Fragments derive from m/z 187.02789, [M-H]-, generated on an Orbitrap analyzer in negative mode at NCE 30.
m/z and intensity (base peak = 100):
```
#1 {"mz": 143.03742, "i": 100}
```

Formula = C7H9ClN2O2
Smiles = Cc1nn(CC(=O)O)c(C)c1Cl
